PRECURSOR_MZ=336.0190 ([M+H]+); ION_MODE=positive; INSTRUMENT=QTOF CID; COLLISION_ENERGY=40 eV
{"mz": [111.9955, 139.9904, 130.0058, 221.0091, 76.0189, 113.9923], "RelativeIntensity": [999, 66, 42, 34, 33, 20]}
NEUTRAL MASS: 335.0107
PRECURSOR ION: C12H10ClF3N3OS+
FRAGMENTS: 221.0091 C8H5ClF3N2+; 139.9904 C6H3ClNO+
FORMULA: C12H9ClF3N3OS
RDBE: 8
GROUPS: amide; pyridine; thiazole; trifluoromethyl; aryl chloride
SMILES: Cc1csc(N(CC(F)(F)F)C(=O)c2cc(Cl)ccn2)n1
NAME: 4-chloro-N-(4-methyl-1,3-thiazol-2-yl)-N-(2,2,2-trifluoroethyl)pyridine-2-carboxamide
